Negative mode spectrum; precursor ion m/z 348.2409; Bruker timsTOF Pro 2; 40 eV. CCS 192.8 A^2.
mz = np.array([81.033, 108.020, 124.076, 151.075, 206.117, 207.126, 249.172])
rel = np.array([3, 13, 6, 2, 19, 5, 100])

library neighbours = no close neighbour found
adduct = [M-H]-
neutral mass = 349.2478
formula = C18H31N5O2
precursor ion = C18H30N5O2-
fragments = 249.172 C13H21N4O-, 207.126 C10H15N4O-, 206.117 C12H16NO2-, 124.076 C7H10NO-, 108.020 C4H2N3O-
smiles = CC(C)CNC(=O)N1CCCC(CC(=O)Nc2cnn(C(C)C)c2)C1
